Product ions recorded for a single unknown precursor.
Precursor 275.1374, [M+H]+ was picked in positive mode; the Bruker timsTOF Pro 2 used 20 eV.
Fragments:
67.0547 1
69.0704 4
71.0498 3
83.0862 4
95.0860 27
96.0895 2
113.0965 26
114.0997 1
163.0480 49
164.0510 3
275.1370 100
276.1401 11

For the [M+H]+ case the neutral comes to 275.1374 - 1.0073 = 274.1301 Da.
Elemental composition C13H17F3N2O (+3.0 ppm, RDBE 5), picked from 20 formulas within 10 ppm.
Can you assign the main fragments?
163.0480 C6H6F3N2+, loss of C7H12O
113.0965 C7H13O+, loss of C6H5F3N2
95.0860 C7H11+, loss of C6H7F3N2O
83.0862 C6H11+, loss of C7H7F3N2O
69.0704 C5H9+, loss of C8H9F3N2O
Product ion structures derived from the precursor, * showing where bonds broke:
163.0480 *Nc1ccc(C(F)(F)F)cn1
113.0965 *C(C)C1CCOCC1
Conclusion: N-[1-(oxan-4-yl)ethyl]-5-(trifluoromethyl)pyridin-2-amine, C13H17F3N2O, CC(Nc1ccc(C(F)(F)F)cn1)C1CCOCC1.
